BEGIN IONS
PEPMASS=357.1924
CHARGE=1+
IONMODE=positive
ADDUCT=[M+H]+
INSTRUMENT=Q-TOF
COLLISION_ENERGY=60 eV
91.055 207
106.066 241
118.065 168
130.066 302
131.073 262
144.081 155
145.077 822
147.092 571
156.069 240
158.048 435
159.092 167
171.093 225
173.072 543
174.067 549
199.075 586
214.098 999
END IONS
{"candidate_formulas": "C11H26ClFN8O2 (0.0 ppm), C19H24N4O3 (+0.8 ppm), C17H26F2N4S (+1.4 ppm), C14H24F4N4O2 (+4.4 ppm); 51 CHNOPSFCl formulas within 10 ppm", "formula": "C19H24N4O3", "precursor_ion": "C19H25N4O3+", "smiles": "Cn1cc(C2CN(C(=O)CCOCc3ccccc3)CC2C(N)=O)cn1"}
